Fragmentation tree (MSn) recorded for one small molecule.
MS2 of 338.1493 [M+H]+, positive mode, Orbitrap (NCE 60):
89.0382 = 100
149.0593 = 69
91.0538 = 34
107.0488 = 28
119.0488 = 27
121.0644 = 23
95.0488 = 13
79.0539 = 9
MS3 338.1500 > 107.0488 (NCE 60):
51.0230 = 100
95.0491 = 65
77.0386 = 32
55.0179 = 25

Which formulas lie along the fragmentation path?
C19H20N3O3+ -(C12H13N3O2)-> C7H7O+
Formula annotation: C19H19N3O3. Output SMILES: COCc1cccc(C(=O)N(C)Cc2nc(=O)c3ccccc3[nH]2)c1.
